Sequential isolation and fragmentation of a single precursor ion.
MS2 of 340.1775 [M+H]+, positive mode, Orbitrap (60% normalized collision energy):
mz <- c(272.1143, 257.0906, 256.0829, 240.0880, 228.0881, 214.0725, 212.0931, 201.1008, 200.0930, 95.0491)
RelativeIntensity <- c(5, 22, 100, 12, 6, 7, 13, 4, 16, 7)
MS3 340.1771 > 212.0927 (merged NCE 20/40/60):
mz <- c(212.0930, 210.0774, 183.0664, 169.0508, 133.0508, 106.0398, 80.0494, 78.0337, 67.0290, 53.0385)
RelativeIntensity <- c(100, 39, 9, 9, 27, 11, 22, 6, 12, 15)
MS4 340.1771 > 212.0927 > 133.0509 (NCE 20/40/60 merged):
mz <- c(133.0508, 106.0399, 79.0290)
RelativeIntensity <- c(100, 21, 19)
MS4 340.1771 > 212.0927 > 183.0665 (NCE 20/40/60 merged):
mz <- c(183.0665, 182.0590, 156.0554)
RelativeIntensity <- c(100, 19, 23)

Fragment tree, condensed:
C18H22N5O2+ -(C7H12O2)-> C11H10N5+ -(C5H5N)-> C6H5N4+
C18H22N5O2+ -(C7H12O2)-> C11H10N5+ -(CH3N)-> C10H7N4+
Formula: C18H21N5O2
Smiles: C1CCC(Oc2cc(Nc3ncnc4c3ncn4C)ccc2OC)C1
